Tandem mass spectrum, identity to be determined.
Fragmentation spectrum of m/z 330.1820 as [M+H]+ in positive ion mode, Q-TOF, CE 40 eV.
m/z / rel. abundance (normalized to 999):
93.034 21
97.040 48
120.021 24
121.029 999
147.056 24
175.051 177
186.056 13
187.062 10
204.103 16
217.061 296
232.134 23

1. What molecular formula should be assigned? C18H23N3O3
2. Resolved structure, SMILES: CCC1CCCN(C(=O)c2ccccc2OCc2noc(C)n2)C1
